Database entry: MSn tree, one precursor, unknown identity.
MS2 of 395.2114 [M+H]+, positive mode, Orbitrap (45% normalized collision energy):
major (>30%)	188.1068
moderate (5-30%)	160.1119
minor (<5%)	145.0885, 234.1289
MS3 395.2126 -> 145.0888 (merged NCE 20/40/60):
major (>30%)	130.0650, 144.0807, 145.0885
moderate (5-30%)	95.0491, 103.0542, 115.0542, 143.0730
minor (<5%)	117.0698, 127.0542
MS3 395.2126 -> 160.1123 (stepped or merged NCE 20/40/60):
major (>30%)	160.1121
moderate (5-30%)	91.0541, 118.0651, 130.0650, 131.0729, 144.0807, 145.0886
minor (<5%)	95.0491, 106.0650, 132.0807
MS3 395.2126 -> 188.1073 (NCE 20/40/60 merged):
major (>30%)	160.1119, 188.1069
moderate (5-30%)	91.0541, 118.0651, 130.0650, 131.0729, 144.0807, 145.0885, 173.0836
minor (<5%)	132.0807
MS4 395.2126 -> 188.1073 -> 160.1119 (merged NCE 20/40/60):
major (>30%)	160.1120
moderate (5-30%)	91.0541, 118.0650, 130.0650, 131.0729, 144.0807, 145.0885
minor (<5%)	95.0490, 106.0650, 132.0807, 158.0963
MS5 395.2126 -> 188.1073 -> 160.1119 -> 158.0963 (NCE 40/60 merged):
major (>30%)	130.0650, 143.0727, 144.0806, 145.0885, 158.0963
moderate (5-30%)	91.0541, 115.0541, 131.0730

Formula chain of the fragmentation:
C24H28FN2O2+ -(C14H17FNO2)-> C10H11N+
C24H28FN2O2+ -(C13H14FNO2)-> C11H14N+
C24H28FN2O2+ -(C12H14FNO)-> C12H14NO+ -(CO)-> C11H14N+ -(H2)-> C11H12N+
Q: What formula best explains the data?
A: C24H27FN2O2
Q: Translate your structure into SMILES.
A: CC1(C)C(=O)N(CCN2CCC(C(=O)c3ccc(F)cc3)CC2)c2ccccc21
